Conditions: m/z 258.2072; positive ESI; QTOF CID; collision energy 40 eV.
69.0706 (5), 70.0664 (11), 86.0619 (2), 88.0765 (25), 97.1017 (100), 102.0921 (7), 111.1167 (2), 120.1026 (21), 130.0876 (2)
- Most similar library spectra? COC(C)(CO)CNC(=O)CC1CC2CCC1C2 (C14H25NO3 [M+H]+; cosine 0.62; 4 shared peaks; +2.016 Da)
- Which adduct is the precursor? [M+H]+
- Monoisotopic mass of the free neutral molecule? 257.1991
- Possible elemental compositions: C14H27NO3 (+3.2 ppm), C12H24FN5 (-6.4 ppm)
- Which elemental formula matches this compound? C14H27NO3
- Fragmentation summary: 120.1026 C5H14NO2+; 97.1017 C7H13+; 88.0765 C4H10NO+
- Which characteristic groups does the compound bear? amide; alcohol; methoxy
- In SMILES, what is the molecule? COCC(O)CN(C)C(=O)CC1(C)CCCCC1
